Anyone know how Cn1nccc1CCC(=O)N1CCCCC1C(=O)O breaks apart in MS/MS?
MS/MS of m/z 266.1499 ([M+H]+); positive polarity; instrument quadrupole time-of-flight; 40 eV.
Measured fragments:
155.083 <0.349>
137.072 <0.079> <C7H9N2O+>
130.087 <0.153> <C6H12NO2+>
109.077 <0.118> <C6H9N2+>
95.061 <1.000> <C5H7N2+>
84.081 <0.631> <C5H10N+>
